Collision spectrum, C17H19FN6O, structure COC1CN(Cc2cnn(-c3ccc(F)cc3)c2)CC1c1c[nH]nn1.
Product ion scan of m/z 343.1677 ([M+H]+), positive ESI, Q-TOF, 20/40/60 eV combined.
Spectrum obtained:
s >30% | 175.067 [C10H8FN2+]
m 5-30% | 95.030 [C6H4F+], 122.041, 146.041 [C9H5FN+], 148.057, 343.168 [C17H20FN6O+]
w <5% | 135.049
CCS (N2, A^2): 185.5
